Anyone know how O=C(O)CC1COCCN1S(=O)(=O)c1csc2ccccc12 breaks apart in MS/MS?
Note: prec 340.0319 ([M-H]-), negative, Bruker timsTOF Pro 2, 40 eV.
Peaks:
{"m_z": [63.9619, 101.0245, 119.9754, 133.0119, 134.0227, 135.0274, 147.0145, 151.0223, 162.0239, 174.0378, 179.9712, 196.9744, 197.9904, 198.9995, 248.0755, 296.0382], "relInt": [51, 64, 261, 983, 30, 999, 191, 28, 72, 338, 148, 238, 43, 29, 37, 315], "annotation": ["O2S-", "C4H5O3-", "C2H2NO3S-", "C8H5S-", "", "C8H7S-", "", "", "C5H8NO3S-", "", "C8H4OS2-", "C8H5O2S2-", "", "", "", ""]}
CCS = 183.5
